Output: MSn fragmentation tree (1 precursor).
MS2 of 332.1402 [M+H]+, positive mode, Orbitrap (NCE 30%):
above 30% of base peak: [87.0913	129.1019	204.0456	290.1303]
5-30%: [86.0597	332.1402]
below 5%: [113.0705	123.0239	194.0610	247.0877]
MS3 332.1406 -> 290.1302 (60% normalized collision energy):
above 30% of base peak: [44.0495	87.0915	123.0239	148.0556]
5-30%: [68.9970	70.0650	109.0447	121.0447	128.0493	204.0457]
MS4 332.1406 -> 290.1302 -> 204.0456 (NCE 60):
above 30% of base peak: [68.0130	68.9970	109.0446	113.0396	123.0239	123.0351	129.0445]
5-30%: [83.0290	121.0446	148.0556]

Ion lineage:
C17H19FN3O3+ -(C2H2O)-> C15H17FN3O2+ -(C4H10N2)-> C11H7FNO2+
- What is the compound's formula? C17H18FN3O3
- Candidate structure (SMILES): CC(=O)N1CCN(C(=O)Cc2cc(-c3ccc(F)cc3)on2)CC1
